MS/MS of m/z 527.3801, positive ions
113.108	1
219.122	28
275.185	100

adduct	[2M+Na]+
neutral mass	252.1950
formula	C13H24N4O
smiles	C(c1ncnn1C(C)(C)C)N1CCC(C(C)O)C1
instrument	Bruker timsTOF Pro 2
collision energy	20/40/60 eV combined
ccs	225.7
